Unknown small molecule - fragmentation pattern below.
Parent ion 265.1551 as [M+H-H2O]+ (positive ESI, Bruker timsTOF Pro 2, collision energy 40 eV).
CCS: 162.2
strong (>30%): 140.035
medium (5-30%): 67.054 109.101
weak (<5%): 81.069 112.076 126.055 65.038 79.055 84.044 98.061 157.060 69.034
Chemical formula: C14H22N2O4. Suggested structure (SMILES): COCc1cc(C(=O)NCC(O)C2CCCCC2)no1.
